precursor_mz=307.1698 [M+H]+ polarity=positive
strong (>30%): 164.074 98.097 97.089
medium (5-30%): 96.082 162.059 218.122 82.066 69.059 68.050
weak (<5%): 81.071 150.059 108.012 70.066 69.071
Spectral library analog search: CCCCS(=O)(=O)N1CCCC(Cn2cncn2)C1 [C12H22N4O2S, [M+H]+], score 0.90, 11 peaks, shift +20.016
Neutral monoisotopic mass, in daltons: 306.1613
Deduce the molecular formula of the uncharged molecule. C13H26N2O4S
Loss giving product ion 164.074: C7H13NO2
Tentative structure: CCCCS(=O)(=O)N1CCCC(N(C)CC(=O)O)CC1
Which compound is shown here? 2-{[1-(butane-1-sulfonyl)azepan-4-yl](methyl)amino}acetic acid
Instrument: Bruker timsTOF Pro 2
Collision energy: 40 eV
CCS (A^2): 168.4
